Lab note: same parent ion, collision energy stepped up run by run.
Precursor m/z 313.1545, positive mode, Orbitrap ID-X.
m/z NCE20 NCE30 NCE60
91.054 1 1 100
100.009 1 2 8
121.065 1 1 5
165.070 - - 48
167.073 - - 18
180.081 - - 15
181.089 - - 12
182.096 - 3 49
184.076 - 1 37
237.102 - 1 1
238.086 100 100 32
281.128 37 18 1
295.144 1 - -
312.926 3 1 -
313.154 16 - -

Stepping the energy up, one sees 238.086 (C15H12NO2+) lose its lead to 91.054 (C7H7+).
adduct	[M+H]+
fragments	281.128 C17H17N2O2+; 238.086 C15H12NO2+; 182.096 C13H12N+; 181.089 C13H11N+; 180.081 C13H10N+; 91.054 C7H7+
formula	C18H20N2O3
smiles	COCCNC(=O)c1cccc(NC(=O)Cc2ccccc2)c1
name	N-(2-methoxyethyl)-3-[(phenylacetyl)amino]benzamide
